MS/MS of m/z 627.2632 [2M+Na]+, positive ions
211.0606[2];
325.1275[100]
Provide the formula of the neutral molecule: C15H18N4O3
Instrument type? Bruker timsTOF Pro 2
Collision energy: 20/40/60 eV combined
Collision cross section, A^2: 246.3
